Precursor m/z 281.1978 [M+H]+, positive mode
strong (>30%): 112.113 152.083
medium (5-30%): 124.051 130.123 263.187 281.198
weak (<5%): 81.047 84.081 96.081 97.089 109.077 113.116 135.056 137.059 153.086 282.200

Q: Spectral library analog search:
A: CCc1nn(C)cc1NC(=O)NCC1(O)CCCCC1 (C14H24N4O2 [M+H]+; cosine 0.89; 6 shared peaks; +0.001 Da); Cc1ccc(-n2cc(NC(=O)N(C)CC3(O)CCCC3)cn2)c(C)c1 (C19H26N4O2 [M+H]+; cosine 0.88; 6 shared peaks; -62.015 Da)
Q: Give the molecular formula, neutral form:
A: C14H24N4O2
Q: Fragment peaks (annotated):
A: 152.083 C7H10N3O+; 130.123 C7H16NO+; 112.113 C7H14N+
Q: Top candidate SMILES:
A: CCc1nn(C)cc1NC(=O)N1CCCC1C(C)(C)O
Q: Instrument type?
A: Bruker timsTOF Pro 2
Q: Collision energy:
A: stepped 20/40/60 eV
Q: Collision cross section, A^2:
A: 170.2
